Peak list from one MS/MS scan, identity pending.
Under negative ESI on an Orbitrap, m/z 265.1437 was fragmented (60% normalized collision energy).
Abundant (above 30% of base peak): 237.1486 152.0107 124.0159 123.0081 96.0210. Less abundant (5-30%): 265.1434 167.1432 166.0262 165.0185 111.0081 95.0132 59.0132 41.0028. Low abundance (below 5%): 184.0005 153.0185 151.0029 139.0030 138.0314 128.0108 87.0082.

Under [M-H]-, neutral M equals 265.1437 + 1.0073 = 266.1510 Da.
With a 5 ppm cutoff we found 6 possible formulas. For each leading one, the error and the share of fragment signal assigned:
C9H23N4O3P +0.7 ppm, 22%
C13H24F2OS -2.3 ppm, 76%
C8H19FN6O3 +2.7 ppm, 49%
C15H22O4 -3.1 ppm, 99%
Fragment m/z 96.0210 (C5H4O2-) is derivable from C15H22O4 only; C13H24F2OS lacks the atoms for it.
Fragments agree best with C15H22O4, which has 5 rings plus double bonds and a -3.1 ppm error.
Candidate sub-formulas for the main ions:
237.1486 C14H21O3-, loss of carbon monoxide (CO)
166.0262 C8H6O4-, loss of C7H15
165.0185 C8H5O4-, loss of C7H16
152.0107 C7H4O4-, loss of C8H17
124.0159 C6H4O3-, loss of C9H17O
123.0081 C6H3O3-, loss of C9H18O
111.0081 C5H3O3-, loss of C10H18O
96.0210 C5H4O2-, loss of C10H17O2
95.0132 C5H3O2-, loss of C10H18O2
These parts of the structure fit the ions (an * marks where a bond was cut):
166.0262 *CCC1=C(O)C(=O)C=C(O)C1=O
165.0185 *CCC1=C(O)C(=O)C=C(O)C1=O
152.0107 *CC1=C(O)C(=O)C=C(O)C1=O
What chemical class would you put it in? Organic oxygen compounds > Organooxygen compounds
Best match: Homoembelin (C15H22O4), SMILES CCCCCCCCCC1=C(O)C(=O)C=C(O)C1=O
